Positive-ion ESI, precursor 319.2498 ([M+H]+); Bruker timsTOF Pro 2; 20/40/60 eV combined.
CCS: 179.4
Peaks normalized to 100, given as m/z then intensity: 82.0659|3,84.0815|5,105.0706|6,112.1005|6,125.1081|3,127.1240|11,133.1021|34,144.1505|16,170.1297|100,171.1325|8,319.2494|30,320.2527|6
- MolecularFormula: C18H30N4O
- What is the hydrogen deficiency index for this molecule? 6
- Title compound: 3-[(1,4-dimethylpiperazin-2-yl)methyl]-1-[(2,4,6-trimethylphenyl)methyl]urea
- What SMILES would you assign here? Cc1cc(C)c(CNC(=O)NCC2CN(C)CCN2C)c(C)c1
